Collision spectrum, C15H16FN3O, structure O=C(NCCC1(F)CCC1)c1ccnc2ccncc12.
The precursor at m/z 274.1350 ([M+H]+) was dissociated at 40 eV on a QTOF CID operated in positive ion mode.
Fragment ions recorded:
{"peakList": [[186.0669, 100, "C10H8N3O+"], [130.0531, 55, "C8H6N2+"], [157.0409, 27, "C9H5N2O+"], [174.0673, 26, "C9H8N3O+"], [254.1300, 21, "C15H16N3O+"], [129.0454, 15], [159.0565, 11, "C9H7N2O+"], [168.0563, 8]]}
CCS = 167.0
